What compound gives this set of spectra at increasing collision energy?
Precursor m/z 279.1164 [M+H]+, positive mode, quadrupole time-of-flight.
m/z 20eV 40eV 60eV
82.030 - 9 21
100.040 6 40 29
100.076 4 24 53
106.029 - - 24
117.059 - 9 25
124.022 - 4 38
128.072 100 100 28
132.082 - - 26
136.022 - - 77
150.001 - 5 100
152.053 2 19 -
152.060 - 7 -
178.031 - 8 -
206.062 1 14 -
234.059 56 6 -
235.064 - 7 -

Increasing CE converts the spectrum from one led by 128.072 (C6H10NO2+) to one led by 150.001 (C7H4NOS+).
FRAGMENTS	234.059 C12H12NO2S+, 206.062 C11H12NOS+, 152.053 C8H10NS+, 150.001 C7H4NOS+, 136.022 C7H6NS+, 132.082 C9H10N+, 128.072 C6H10NO2+, 124.022 C6H6NS+
FORMULA	C14H18N2O2S
SMILES	CCNC(=O)CCC(=O)N1CCSc2ccccc21
